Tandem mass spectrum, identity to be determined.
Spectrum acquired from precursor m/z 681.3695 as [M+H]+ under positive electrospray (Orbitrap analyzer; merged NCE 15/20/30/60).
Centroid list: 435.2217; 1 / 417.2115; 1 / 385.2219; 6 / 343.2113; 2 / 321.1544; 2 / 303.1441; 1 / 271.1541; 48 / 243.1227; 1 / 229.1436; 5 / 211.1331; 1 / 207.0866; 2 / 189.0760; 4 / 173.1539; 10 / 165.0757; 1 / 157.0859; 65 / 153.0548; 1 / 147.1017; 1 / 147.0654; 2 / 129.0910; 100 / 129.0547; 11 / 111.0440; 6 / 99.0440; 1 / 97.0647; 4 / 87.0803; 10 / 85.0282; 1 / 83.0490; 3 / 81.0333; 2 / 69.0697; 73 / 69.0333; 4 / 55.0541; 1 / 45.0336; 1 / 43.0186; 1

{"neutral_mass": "680.3619", "precursor_ion": "C32H57O15+", "formula": "C32H56O15", "groups": "ester, alcohol", "smiles": "CCC(C)C(OC(C)=O)C(=O)OC(C(=O)OC(C(=O)OC(C(=O)OCC(O)C(O)C(O)C(O)CO)C(C)CC)C(C)CC)C(C)CC"}
